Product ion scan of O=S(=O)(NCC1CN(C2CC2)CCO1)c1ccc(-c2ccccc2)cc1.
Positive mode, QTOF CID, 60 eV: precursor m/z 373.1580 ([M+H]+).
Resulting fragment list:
94.0654 = 5%
96.0809 = 5%
107.0495 = 5%
110.0967 = 6%
111.0681 = 4%
126.0919 = 20%
127.0545 = 6%
151.0548 = 15%
152.0626 = 100%
153.0703 = 94%
169.0655 = 5%
CCS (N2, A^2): 199.7
